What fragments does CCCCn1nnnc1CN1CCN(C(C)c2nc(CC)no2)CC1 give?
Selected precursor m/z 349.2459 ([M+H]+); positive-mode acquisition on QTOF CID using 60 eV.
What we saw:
69.0449 (126), 70.0655 (144), 82.0654 (938), 83.0608 (249), 97.0765 (328), 98.0846 (615), 110.0849 (105), 125.1082 (999)
